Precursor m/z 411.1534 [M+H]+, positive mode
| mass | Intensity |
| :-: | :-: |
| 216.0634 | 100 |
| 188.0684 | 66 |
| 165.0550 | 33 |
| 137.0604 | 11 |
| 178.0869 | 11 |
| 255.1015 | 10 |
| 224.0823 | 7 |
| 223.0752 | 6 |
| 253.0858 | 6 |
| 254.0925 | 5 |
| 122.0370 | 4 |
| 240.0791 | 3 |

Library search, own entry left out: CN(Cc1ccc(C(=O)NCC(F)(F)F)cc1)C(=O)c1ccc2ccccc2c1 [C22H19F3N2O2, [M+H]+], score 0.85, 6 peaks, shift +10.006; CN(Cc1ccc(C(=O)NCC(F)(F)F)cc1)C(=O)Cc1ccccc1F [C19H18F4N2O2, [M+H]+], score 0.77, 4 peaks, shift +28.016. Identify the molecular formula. C20H21F3N2O4. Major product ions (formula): 216.0634 C10H9F3NO+, 188.0684 C9H9F3N+, 165.0550 C9H9O3+. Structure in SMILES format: COc1cc(OC)cc(C(=O)N(C)Cc2ccc(C(=O)NCC(F)(F)F)cc2)c1. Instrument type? Bruker timsTOF Pro 2. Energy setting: 40 eV. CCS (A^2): 201.3.
